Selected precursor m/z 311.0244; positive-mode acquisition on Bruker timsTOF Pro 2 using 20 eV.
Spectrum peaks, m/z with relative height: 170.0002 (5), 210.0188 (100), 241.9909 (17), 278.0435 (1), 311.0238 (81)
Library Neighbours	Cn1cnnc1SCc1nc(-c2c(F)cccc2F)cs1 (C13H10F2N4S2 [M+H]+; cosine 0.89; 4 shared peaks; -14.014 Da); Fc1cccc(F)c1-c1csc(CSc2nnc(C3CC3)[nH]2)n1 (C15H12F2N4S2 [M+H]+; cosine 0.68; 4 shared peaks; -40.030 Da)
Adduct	[M+H]+
Formula	C12H8F2N4S2
Fragments	241.9909 C10H6F2NS2+, 210.0188 C10H6F2NS+
Name	3-({[4-(2,6-difluorophenyl)-1,3-thiazol-2-yl]methyl}sulfanyl)-4H-1,2,4-triazole
Smiles	[nH]1cnnc1SCc1nc(-c2c(F)cccc2F)cs1
